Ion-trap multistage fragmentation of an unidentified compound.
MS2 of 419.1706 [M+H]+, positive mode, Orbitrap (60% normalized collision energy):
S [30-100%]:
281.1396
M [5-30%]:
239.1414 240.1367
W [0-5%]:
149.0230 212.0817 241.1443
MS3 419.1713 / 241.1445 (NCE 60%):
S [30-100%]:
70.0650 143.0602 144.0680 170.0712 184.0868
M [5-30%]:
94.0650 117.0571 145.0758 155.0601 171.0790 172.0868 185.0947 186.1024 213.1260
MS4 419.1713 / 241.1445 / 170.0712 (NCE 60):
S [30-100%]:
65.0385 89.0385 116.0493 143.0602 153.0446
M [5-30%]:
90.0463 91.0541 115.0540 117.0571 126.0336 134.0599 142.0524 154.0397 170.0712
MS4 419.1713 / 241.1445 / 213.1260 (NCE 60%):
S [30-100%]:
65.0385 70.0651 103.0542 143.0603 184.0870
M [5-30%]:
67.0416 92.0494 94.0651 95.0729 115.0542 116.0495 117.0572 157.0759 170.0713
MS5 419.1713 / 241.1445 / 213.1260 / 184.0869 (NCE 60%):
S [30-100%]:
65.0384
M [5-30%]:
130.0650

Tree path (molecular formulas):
C23H23N4O4+, minus C9H6O4 gives C14H17N4+, minus C4H9N gives C10H8N3+
C23H23N4O4+, minus C9H6O4 gives C14H17N4+, minus CH2N gives C13H15N3+, minus C2H5 gives C11H10N3+
1. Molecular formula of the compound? C23H22N4O4
2. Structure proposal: O=C(COc1ccc2c(c1)OCO2)Nc1ccc(-c2ccc(N3CCCC3)nn2)cc1
